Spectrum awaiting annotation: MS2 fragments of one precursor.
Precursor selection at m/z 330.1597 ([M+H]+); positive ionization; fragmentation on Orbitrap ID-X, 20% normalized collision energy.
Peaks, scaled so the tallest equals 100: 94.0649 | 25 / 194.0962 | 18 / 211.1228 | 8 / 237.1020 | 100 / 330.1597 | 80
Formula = C21H19N3O
Groups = urea; benzene ring
Smiles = CC(=NNC(=O)Nc1ccccc1)c1ccc(-c2ccccc2)cc1
